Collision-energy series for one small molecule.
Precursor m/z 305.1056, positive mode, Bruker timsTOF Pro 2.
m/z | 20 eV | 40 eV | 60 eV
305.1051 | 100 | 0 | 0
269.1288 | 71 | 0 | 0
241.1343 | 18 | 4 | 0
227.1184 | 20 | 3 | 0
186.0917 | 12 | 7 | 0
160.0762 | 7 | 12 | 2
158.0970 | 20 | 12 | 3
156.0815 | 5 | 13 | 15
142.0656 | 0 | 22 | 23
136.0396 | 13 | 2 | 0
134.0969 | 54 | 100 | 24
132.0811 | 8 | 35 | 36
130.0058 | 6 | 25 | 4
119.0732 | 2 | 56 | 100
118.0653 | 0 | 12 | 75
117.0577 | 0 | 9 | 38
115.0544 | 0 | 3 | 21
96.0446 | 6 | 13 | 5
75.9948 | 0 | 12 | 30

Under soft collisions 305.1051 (C16H18ClN2O2+) leads; under hard collisions 119.0732 (C8H9N+) leads.
Question: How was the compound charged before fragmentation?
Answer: [M+H]+
Question: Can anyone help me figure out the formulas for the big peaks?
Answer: 269.1288 C16H17N2O2+, 241.1343 C15H17N2O+, 227.1184 C14H15N2O+, 186.0917 C12H12NO+, 160.0762 C10H10NO+, 158.0970 C11H12N+, 156.0815 C11H10N+, 142.0656 C10H8N+
Question: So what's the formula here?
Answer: C16H17ClN2O2
Question: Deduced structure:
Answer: Cc1cccc2c1N(C(=O)CCc1c(C)noc1Cl)CC2
